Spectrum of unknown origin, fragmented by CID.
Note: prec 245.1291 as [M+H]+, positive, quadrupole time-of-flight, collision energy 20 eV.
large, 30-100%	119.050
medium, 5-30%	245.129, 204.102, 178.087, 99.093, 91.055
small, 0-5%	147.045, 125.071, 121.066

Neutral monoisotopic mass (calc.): 244.1212
Give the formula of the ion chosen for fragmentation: C14H17N2O2+
Dominant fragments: 204.102 C12H14NO2+, 178.087 C10H12NO2+, 119.050 C8H7O+, 99.093 C5H11N2+, 91.055 C7H7+
Looking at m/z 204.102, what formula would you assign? C12H14NO2+
Neutral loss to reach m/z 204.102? C2H3N
Are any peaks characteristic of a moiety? 91.055 = benzyl/tropylium
Give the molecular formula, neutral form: C14H16N2O2
Ring/double-bond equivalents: 8
What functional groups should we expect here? amide; nitrile; benzene ring
Name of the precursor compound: N-(1-cyanopropan-2-yl)-N-methyl-2,3-dihydro-1-benzofuran-2-carboxamide
Elucidated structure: CC(CC#N)N(C)C(=O)C1Cc2ccccc2O1
